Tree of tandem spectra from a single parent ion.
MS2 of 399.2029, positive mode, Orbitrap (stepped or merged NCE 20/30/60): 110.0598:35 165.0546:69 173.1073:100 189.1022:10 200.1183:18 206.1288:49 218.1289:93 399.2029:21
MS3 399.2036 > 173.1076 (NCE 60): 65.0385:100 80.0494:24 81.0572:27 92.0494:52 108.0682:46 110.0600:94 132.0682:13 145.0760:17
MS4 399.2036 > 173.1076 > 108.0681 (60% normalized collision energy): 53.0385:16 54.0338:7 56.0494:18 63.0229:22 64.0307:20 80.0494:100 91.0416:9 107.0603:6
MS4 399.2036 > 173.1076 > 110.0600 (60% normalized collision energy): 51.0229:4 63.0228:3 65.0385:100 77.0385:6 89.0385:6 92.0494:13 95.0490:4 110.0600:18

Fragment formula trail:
C21H27N4O4+ -(C10H14N2O4)-> C11H13N2+ -(C5H5)-> C6H8N2+
adduct	[M+H]+
formula	C21H26N4O4
smiles	COc1cccc(OC)c1C(=O)NCc1cccnc1N1CCC(C(N)=O)CC1
